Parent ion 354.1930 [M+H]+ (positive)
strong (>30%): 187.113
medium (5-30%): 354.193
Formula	C19H23N5O2
Precursor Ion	C19H24N5O2+
Smiles	NC(=O)c1cn(C2CN(C(=O)c3ccc(C4CCCCC4)cc3)C2)nn1
Instrument	Bruker timsTOF Pro 2
Collision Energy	20 eV
Ccs	200.6
